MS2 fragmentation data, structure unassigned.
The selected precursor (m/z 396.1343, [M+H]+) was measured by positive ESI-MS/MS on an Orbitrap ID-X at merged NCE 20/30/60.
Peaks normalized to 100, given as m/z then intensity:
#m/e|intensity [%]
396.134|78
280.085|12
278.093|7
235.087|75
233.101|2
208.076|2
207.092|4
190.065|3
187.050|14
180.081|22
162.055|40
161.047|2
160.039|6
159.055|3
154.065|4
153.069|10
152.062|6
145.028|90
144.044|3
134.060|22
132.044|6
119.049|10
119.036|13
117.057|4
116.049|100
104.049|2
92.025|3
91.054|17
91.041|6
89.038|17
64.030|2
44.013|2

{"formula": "C24H17N3O3", "smiles": "N#Cc1ccccc1COc1ccc(C=NNC(=O)c2cc3ccccc3o2)cc1"}
